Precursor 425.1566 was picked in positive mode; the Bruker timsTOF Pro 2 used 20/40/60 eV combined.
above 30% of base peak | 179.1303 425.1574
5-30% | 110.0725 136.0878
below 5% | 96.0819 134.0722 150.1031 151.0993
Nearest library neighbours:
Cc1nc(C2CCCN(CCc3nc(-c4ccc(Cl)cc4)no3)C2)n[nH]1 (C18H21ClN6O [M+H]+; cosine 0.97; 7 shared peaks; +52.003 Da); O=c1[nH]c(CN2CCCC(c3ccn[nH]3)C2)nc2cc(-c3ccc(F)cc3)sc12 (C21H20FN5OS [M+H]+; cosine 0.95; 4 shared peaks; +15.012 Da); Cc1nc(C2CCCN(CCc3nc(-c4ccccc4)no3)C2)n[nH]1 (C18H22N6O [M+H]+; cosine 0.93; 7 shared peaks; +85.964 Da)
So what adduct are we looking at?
[M+H]+
If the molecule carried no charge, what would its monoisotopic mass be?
424.1482
Which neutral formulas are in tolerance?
C21H21FN6OS (+2.7 ppm), C19H23F2N4O3P (+4.1 ppm), C18H31ClFN2O2PS (-5.5 ppm), C13H28F3N4O4PS (-6.5 ppm); 206 CHNOPSFCl formulas within 10 ppm
Identify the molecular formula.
C21H21FN6OS
Assigned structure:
Cc1nc(C2CCCN(Cc3nc4cc(-c5ccc(F)cc5)sc4c(=O)[nH]3)C2)n[nH]1
